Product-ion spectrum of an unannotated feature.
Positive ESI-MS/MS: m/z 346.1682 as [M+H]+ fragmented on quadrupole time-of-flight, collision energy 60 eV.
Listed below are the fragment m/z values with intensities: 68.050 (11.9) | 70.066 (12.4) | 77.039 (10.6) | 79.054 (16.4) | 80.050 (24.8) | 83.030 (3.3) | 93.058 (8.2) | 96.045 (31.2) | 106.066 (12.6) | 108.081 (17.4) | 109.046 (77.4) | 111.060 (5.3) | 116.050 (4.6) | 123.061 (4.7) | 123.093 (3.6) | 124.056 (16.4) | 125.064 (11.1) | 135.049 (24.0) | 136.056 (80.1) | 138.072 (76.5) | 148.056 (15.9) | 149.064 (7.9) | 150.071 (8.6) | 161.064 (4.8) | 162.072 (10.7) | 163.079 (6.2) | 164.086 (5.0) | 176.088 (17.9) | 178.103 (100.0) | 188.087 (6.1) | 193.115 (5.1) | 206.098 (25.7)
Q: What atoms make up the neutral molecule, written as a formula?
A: C17H20FN5O2
Q: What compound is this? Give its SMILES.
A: CC(=O)NCc1cn(C2CCCN(c3ccc(F)cc3C)C2=O)nn1
